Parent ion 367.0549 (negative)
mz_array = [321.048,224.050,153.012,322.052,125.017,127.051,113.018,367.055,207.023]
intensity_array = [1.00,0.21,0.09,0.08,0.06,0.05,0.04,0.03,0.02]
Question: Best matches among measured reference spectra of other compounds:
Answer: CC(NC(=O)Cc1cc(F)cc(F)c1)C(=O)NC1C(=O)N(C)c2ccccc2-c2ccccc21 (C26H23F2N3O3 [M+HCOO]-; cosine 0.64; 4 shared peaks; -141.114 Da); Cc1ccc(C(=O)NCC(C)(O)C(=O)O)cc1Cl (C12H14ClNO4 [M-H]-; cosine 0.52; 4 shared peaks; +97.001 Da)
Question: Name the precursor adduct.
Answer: [M+HCOO]-
Question: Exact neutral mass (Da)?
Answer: 322.0558
Question: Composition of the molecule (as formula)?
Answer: C13H14N4O2S2
Question: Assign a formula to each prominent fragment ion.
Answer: 321.048 C13H13N4O2S2-, 224.050 C9H10N3O2S-, 153.012 C6H5N2OS-, 127.051 C5H7N2O2-, 125.017 C5H5N2S-
Question: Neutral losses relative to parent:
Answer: CH2O2 (formic acid from the adduct) to 321.048
Question: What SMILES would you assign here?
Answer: O=C(NCc1cscn1)C1CC1C(=O)NCc1cscn1
Question: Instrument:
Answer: Bruker timsTOF Pro 2
Question: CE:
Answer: 20/40/60 eV combined
Question: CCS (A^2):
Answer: 186.3
